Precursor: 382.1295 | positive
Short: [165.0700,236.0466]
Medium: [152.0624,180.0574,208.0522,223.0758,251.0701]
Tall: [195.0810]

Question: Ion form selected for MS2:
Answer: [M+H]+
Question: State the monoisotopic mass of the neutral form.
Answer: 381.1212
Question: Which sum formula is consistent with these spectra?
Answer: C21H19NO6
Question: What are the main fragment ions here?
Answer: 251.0701 C16H11O3+, 223.0758 C15H11O2+, 208.0522 C14H8O2+, 195.0810 C14H11O+, 180.0574 C13H8O+
Question: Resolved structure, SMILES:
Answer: COc1ccc2c(-c3ccccc3)c(C(=O)N3CCOC(C(=O)O)C3)oc2c1
Question: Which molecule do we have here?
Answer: 4-(6-methoxy-3-phenyl-1-benzofuran-2-carbonyl)morpholine-2-carboxylic acid
Question: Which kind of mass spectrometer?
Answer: Bruker timsTOF Pro 2
Question: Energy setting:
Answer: 60 eV
Question: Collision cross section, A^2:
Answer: 188.6
